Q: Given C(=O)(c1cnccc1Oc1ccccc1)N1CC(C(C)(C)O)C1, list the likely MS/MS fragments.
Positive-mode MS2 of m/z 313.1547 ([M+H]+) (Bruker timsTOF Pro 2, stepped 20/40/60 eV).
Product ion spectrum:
LARGE, over 30% | 313.155
MEDIUM, 5 to 30% | 121.040 122.024 170.060 198.055 200.071 227.082
SMALL, up to 5% | 77.039 106.066 115.055 127.055 131.050 151.050 157.065 158.061 172.076 182.061 215.082
Collision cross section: 180.8
